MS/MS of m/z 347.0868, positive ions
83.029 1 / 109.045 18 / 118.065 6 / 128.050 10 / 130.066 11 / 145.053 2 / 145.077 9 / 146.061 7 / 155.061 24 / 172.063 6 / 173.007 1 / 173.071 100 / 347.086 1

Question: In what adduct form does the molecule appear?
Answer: [M+H]+
Question: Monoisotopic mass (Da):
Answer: 346.0787
Question: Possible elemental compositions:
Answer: C10H15FN8OS2 (+0.3 ppm), C17H15FN2O3S (+2.3 ppm), C12H22Cl2FN2O2P (+4.4 ppm); 112 CHNOPSFCl formulas within 10 ppm
Question: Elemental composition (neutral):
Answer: C17H15FN2O3S
Question: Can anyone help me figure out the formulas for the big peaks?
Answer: 173.071 C10H9N2O+; 172.063 C10H8N2O+; 146.061 C9H8NO+; 130.066 C9H8N+; 128.050 C9H6N+; 118.065 C8H8N+; 109.045 C7H6F+
Question: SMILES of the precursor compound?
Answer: Cc1cc(F)ccc1S(=O)(=O)NCc1cc(=O)[nH]c2ccccc12
Question: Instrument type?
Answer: Bruker timsTOF Pro 2
Question: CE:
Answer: 40 eV
Question: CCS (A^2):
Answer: 179.8
